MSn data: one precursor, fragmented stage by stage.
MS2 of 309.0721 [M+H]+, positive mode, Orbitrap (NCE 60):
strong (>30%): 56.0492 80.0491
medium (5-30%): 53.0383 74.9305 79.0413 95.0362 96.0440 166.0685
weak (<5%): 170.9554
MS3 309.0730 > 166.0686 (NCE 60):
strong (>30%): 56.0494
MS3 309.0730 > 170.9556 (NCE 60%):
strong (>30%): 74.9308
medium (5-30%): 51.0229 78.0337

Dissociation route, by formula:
C14H17N2O2S2+ -(C5H5NO2S)-> C9H12NS+
1. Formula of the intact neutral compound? C14H16N2O2S2
2. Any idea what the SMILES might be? O=S(=O)(c1cccnc1)N1CCC(c2ccsc2)CC1
